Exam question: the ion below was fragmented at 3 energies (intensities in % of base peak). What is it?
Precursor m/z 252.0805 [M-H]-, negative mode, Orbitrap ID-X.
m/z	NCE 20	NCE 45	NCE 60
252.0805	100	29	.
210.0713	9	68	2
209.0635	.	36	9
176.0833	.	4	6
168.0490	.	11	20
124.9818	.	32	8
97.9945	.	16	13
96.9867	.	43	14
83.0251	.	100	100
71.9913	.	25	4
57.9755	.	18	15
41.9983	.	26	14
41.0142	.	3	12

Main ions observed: 210.0713 C9H12N3OS-, 124.9818 C4HN2OS-, 97.9945 C3H2N2S-, 96.9867 C3HN2S-, 41.9983 CNO-
Proposed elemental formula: C11H15N3O2S
Structure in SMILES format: CC(=O)Nc1nc(C(=O)N2CCCCC2)cs1
